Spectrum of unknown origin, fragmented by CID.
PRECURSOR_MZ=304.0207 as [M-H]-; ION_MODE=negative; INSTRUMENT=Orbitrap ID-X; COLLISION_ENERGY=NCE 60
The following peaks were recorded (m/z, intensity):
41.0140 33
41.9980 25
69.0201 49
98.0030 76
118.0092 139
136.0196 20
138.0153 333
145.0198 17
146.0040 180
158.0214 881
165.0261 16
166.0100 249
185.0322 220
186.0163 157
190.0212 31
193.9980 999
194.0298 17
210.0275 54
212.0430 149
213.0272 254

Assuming [M-H]-, subtracting the adduct gives 304.0207 + 1.0073 = 305.0280 Da for the neutral.
Mass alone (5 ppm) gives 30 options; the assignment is C10H7ClF3N5O, error -3.8 ppm, RDBE 8.
Product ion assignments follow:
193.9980 C7H4ClF3N-, loss of C3H2N4O
186.0163 C8H3F3NO-, loss of C2H3ClN4
166.0100 C8H2F2NO-, loss of C2H4ClFN4
158.0214 C7H3F3N-, loss of C3H3ClN4O
138.0153 C7H2F2N-, loss of C3H4ClFN4O
69.0201 CHN4-, loss of C9H5ClF3NO
Assign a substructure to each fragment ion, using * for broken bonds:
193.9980 *Nc1cc(C(F)(F)F)ccc1Cl
186.0163 *C(=O)Nc1cc(C(F)(F)F)ccc1*
158.0214 *Nc1cc(C(F)(F)F)ccc1*
69.0201 *n1cnnn1
Best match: N-[2-chloro-5-(trifluoromethyl)phenyl]-2-(1H-tetraazol-1-yl)acetamide (C10H7ClF3N5O), SMILES O=C(Cn1cnnn1)Nc1cc(C(F)(F)F)ccc1Cl
